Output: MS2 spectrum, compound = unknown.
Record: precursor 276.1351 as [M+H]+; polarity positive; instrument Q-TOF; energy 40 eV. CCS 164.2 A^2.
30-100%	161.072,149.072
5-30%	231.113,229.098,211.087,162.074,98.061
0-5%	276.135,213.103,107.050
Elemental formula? C14H17N3O3
Groups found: amide, alcohol, aniline nitrogen, benzene ring, piperidine
Any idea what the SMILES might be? O=C(N)C1(O)CCN(c2nc3cc(C)ccc3o2)CC1
